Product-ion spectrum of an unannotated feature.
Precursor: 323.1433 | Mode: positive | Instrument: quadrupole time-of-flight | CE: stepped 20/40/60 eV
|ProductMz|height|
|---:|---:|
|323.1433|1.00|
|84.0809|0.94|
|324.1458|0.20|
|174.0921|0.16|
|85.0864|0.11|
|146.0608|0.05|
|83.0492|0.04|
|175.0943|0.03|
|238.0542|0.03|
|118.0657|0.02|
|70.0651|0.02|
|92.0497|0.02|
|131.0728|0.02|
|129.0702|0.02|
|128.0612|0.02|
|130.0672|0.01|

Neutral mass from [M+H]+: 323.1433 - 1.0073 = 322.1360 Da.
45 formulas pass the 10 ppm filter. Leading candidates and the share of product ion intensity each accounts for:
C11H17F3N6O2 -1.5 ppm, 81%
C14H16F2N6O +2.0 ppm, 82%
C16H22N2O3S +2.8 ppm, 80%
C12H21F2N4O2P -3.1 ppm, 80%
C14H19FN6S -4.9 ppm, 82%
Fragment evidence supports C16H22N2O3S and C14H16F2N6O equally; accepted formula C16H22N2O3S at +2.8 ppm with RDBE 7.
Assign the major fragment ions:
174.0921 C11H12NO+, loss of C5H11NO2S
146.0608 C9H8NO+, loss of C7H15NO2S
84.0809 C5H10N+, loss of C11H13NO3S; tetrahydropyridinium (piperidine type)
83.0492 C5H7O+, loss of C11H16N2O2S
The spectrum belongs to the C16H22N2O3S compound O=C(Nc1cccc(S(=O)(=O)N2CCCCC2)c1)C1CCC1.
Isomeric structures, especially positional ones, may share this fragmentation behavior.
